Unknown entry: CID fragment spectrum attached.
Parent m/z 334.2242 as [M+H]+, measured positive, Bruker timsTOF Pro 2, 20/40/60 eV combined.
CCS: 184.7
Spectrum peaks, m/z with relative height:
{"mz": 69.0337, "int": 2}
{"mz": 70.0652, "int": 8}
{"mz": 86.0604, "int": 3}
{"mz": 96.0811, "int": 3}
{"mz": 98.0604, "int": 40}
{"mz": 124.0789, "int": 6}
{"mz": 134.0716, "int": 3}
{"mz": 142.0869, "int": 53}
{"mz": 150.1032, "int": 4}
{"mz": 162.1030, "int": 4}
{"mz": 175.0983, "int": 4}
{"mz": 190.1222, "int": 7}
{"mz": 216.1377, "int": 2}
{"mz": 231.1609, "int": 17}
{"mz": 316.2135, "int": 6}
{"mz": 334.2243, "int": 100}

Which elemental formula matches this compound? C17H27N5O2
Translate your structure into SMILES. O=C1CCCN1CC(O)CN1CCN(c2cc(C3CC3)n[nH]2)CC1
